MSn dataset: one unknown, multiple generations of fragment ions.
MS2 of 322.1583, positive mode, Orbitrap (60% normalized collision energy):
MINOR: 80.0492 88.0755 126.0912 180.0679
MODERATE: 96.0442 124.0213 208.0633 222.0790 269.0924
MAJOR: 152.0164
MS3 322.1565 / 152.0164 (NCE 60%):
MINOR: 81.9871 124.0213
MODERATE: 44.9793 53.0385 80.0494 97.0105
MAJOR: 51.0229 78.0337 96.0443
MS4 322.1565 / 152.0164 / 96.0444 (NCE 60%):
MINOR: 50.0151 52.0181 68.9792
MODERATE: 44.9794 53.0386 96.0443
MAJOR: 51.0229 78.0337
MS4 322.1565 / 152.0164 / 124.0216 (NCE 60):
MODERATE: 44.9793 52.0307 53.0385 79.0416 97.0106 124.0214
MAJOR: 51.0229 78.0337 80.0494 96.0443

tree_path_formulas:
C16H24N3O2S+, minus C9H18N2O gives C7H6NOS+, minus C2S gives C5H6NO+
C16H24N3O2S+, minus C9H18N2O gives C7H6NOS+, minus CO gives C6H6NS+
Which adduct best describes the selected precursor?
[M+H]+
What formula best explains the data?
C16H23N3O2S
Tentative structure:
CSc1ncccc1C(=O)NCC1(N2CCOCC2)CCC1
